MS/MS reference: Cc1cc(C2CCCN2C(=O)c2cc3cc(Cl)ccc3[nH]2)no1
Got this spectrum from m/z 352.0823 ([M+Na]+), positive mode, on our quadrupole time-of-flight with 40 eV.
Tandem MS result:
**MAJOR** 178.0061 [C9H5ClNO+]
**MODERATE** 70.0651 [C4H8N+], 179.0138
**MINOR** 107.0508 [C7H7O+], 144.0678 [C9H8N2+], 150.0242, 152.0108, 161.0966, 178.9986, 179.0039, 185.0458
Collision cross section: 191.3
